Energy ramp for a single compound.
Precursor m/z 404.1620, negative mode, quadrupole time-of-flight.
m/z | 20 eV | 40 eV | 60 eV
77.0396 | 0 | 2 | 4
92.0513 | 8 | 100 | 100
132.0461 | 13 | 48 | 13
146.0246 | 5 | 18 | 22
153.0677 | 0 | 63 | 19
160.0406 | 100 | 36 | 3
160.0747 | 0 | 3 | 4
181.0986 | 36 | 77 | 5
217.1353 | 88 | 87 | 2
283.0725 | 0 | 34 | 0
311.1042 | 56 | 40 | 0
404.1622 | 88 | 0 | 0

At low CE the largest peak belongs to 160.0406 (C9H6NO2-); by high CE, 92.0513 (C6H6N-) is largest.
{"adduct": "[M-H]-", "fragments": "311.1042 C17H15N2O4-, 283.0725 C15H11N2O4-, 217.1353 C13H17N2O-, 181.0986 C9H13N2O2-, 160.0406 C9H6NO2-, 146.0246 C8H4NO2-, 132.0461 C8H6NO-, 92.0513 C6H6N-", "formula": "C23H23N3O4", "smiles": "CC(C)(C(=O)Nc1ccccc1)N(C(=O)CN1C(=O)c2ccccc2C1=O)C1CC1", "name": "2-[N-cyclopropyl-2-(1,3-dioxo-2,3-dihydro-1H-isoindol-2-yl)acetamido]-2-methyl-N-phenylpropanamide"}
